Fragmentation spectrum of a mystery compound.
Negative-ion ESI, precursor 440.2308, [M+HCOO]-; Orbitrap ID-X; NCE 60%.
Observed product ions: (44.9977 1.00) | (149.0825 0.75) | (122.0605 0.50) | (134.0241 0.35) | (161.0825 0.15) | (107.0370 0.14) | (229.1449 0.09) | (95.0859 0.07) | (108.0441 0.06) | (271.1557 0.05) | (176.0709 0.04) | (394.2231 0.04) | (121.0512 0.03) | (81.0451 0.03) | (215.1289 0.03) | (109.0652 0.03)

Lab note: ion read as [M+HCOO]-, so M = 440.2308 - 44.9982 = 395.2326 Da.
Got 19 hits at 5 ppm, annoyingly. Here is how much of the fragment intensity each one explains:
C13H31FN9O2P +0.9 ppm, 99%
C22H29N5O2 +1.2 ppm, 99%
C19H30FN5O3 -1.7 ppm, 99%
C20H34N3O3P -3.0 ppm, 96%
C21H33NO6 +4.6 ppm, 96%
Tied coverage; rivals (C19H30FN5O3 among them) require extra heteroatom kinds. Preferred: C22H29N5O2, +1.2 ppm, RDBE 11.
Major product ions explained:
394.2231 C22H28N5O2-, loss of formic acid from the adduct (CH2O2)
271.1557 C15H19N4O-, loss of C8H11NO3
176.0709 C10H10NO2-, loss of C13H20N4O2
134.0241 C7H4NO2-, loss of C16H26N4O2
122.0605 C7H8NO-, loss of C16H22N4O3
108.0441 C4H4N4-, loss of C19H26NO4
95.0859 C7H11-, loss of C16H19N5O4
Possible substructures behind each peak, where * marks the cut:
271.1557 *C(=O)CCC1CCN(c2cc(NC3CC3)ncn2)CC1
176.0709 *CCC(=O)Nc1cccc(OC)c1
134.0241 *Oc1cccc(NC(*)=O)c1
122.0605 *Nc1cccc(OC)c1
With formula C22H29N5O2, the structure that explains the spectrum is COc1cccc(NC(=O)CCC2CCN(c3cc(NC4CC4)ncn3)CC2)c1.
